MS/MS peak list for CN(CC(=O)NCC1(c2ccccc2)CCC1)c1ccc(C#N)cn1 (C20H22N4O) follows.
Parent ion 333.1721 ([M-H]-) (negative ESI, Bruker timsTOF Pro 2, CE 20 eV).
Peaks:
- 103.031 | 12
- 131.050 | 13
- 146.073 | 100
- 172.052 | 9
- 333.173 | 83
Collision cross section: 183.8
